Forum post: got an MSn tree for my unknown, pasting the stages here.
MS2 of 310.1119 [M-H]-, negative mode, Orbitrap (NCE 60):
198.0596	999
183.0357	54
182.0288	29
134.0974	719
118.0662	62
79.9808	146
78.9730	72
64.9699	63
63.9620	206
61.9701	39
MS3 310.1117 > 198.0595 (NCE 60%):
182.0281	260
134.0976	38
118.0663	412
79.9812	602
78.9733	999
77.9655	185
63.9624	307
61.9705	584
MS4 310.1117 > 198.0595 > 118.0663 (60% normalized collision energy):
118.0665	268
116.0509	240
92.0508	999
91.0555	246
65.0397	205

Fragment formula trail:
C15H20NO4S- -(C6H8O2)-> C9H12NO2S-
FORMULA	C15H21NO4S
SMILES	C1C(NS(=O)(=O)c2ccc(C(C)C)cc2)CCC1C(=O)O
NAME	rac-(1R,3S)-3-[4-(propan-2-yl)benzenesulfonamido]cyclopentane-1-carboxylic acid
